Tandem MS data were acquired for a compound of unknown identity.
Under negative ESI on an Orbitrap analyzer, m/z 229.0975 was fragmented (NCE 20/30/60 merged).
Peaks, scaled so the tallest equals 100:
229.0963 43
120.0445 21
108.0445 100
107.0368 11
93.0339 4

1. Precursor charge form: [M-H]-
2. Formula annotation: C13H14N2O2
3. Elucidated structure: Nc1ccc(O)c(Cc2cc(N)ccc2O)c1
4. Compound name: 2,2'-Methylenebis(4-aminophenol)
